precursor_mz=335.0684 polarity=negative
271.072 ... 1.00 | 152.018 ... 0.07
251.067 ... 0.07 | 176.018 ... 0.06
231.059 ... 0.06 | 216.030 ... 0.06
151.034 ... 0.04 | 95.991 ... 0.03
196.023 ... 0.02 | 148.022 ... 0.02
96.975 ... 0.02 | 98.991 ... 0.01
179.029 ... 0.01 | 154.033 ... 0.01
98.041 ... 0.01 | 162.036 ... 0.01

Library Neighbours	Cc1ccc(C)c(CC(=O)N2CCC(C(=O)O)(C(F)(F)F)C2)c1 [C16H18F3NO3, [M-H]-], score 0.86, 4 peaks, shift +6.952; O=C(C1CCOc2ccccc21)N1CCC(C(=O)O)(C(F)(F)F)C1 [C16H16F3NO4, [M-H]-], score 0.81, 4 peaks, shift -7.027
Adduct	[M-H]-
Neutral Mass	336.0755
Formula	C13H15F3N2O3S
Fragments	271.072 C12H13F2N2OS-; 251.067 C12H12FN2OS-; 152.018 C7H6NOS-; 151.034 C7H7N2S-
Rdbe	6
Smiles	CCc1nc(CC(=O)N2CCC(C(=O)O)(C(F)(F)F)C2)cs1
Instrument	Bruker timsTOF Pro 2
Collision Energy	stepped 20/40/60 eV
Ccs	241.0
